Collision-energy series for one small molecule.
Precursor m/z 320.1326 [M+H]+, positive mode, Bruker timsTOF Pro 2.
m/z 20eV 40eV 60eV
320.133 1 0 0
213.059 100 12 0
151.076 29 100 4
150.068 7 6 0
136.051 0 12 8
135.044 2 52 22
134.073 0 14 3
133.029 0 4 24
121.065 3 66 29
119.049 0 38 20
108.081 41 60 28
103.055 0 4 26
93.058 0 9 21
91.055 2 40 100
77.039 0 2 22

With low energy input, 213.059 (C10H13O3S+) is the prominent product ion; with high energy input, 91.055 (C7H7+) is.
1. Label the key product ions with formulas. 213.059 C10H13O3S+, 134.073 C9H10O+, 108.081 C7H10N+, 103.055 C8H7+, 93.058 C6H7N+, 91.055 C7H7+, 77.039 C6H5+
2. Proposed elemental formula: C17H21NO3S
3. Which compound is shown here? N-[1-(4-methanesulfonyl-3-methoxyphenyl)ethyl]-3-methylaniline
4. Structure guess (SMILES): COc1cc(C(C)Nc2cccc(C)c2)ccc1S(C)(=O)=O
